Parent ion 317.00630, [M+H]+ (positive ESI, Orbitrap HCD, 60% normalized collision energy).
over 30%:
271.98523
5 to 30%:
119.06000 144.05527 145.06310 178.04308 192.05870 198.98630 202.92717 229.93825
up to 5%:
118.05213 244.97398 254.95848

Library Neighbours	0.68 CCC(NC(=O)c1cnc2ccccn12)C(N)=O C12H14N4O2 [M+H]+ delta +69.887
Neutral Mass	315.9993
Formula	C10H13BrN4OS
Smiles	C1CC(C(N)=O)N(c2nc(SC)ncc2Br)C1
Name	1-[5-bromo-2-(methylsulfanyl)pyrimidin-4-yl]pyrrolidine-2-carboxamide
